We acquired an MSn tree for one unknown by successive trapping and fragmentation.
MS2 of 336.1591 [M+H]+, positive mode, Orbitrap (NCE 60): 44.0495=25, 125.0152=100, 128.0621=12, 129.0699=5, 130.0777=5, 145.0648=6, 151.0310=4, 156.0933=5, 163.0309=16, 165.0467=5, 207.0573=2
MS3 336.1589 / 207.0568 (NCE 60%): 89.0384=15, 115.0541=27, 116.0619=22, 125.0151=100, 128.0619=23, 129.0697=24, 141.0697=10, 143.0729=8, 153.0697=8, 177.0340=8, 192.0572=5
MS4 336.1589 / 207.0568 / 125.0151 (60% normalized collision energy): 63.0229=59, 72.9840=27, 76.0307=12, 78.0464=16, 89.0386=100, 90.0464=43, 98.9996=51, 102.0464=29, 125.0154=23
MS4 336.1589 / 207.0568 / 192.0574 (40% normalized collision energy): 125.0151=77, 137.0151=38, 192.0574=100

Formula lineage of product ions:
C16H23ClN5O+, minus C4H11N5 gives C12H12ClO+, minus C5H6O gives C7H6Cl+
1. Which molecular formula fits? C16H22ClN5O
2. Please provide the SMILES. CC(NCC1(c2ccc(Cl)cc2)CCOCC1)c1nnnn1C
